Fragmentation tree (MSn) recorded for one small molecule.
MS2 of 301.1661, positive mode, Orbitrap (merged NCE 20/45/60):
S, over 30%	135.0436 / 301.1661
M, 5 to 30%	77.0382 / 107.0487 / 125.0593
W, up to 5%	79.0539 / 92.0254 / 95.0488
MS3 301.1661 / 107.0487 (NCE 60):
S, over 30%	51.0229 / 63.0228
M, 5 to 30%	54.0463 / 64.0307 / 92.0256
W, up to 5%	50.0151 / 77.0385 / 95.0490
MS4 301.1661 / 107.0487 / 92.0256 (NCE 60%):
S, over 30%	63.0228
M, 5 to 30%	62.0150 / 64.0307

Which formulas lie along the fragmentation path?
C16H21N4O2+, minus C9H14N4O gives C7H7O+, minus CH3 gives C6H4O+
In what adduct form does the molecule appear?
[M+H]+
Identify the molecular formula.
C16H20N4O2
SMILES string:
COc1cccc(C(=O)N2CCn3c(nnc3C(C)C)C2)c1
Identify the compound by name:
7-(3-METHOXYBENZOYL)-3-(PROPAN-2-YL)-5H,6H,7H,8H-[1,2,4]TRIAZOLO[4,3-A]PYRAZINE
